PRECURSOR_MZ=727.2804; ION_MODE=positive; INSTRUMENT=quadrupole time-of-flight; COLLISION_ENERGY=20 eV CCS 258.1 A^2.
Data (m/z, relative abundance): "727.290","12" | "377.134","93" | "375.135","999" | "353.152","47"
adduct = [2M+Na]+
neutral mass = 352.1457
formula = C17H24N2O4S
fragments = 375.135 C17H24N2NaO4S+
